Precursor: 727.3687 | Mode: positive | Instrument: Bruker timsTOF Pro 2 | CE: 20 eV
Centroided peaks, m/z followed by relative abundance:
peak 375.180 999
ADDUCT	[2M+Na]+
NEUTRAL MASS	352.1899
FORMULA	C20H24N4O2
FRAGMENTS	375.180 C20H24N4NaO2+
